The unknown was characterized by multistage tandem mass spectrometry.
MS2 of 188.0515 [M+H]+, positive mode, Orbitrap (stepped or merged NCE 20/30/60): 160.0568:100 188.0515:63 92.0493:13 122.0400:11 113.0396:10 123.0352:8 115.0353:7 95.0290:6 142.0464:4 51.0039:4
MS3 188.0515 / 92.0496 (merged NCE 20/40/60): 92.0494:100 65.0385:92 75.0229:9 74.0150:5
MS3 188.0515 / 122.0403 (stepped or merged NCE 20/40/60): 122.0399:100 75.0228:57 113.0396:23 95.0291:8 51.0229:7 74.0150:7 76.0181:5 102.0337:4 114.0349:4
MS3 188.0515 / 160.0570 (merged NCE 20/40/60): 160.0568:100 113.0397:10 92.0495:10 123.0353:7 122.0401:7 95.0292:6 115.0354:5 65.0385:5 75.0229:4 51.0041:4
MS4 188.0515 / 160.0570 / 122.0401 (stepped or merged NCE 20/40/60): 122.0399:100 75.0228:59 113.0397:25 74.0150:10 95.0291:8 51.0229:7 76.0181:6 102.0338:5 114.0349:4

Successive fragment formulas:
C8H8F2NO2+, minus C2H2F2O2 gives C6H6N+
C8H8F2NO2+, minus CH3FO2 gives C7H5FN+
C8H8F2NO2+, minus CO gives C7H8F2NO+, minus FH3O gives C7H5FN+
Question: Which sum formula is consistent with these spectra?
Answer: C8H7F2NO2
Question: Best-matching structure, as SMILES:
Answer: Cc1cc(C(=O)O)ncc1C(F)F
